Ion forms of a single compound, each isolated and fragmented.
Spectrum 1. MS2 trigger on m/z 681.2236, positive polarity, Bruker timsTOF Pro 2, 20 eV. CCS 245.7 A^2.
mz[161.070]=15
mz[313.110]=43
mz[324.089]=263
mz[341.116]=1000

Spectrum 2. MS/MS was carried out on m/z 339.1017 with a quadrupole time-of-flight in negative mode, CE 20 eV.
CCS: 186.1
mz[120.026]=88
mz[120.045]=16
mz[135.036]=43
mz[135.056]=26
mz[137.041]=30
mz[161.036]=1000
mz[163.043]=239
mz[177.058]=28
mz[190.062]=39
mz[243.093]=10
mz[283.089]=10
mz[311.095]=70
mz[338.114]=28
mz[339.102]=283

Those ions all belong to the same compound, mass 340.1082 from 681.2236 as [2M+H]+, 340.1090 from 339.1017 as [M-H]-.
- Candidate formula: C16H13FN6O2
- Exercise: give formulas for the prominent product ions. from the [M-H]- precursor, 163.043 C7H4FN4-, 161.036 C8H5N2O2-
- Translate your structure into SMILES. NC(=O)c1ccc(NC(=O)Cn2nnc(-c3cccc(F)c3)n2)cc1
